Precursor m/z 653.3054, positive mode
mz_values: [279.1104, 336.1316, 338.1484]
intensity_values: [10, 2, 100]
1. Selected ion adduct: [2M+Na]+
2. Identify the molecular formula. C17H21N3O3
3. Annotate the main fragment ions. 338.1484 C17H21N3NaO3+; 279.1104 C15H16N2NaO2+
4. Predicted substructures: amide, alcohol, methoxy, benzene ring, pyridine, piperidine
5. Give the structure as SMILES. COc1cccc2c(N3CCCC(O)(CC(N)=O)C3)nccc12
6. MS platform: Bruker timsTOF Pro 2
7. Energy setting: stepped 20/40/60 eV
8. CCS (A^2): 248.4
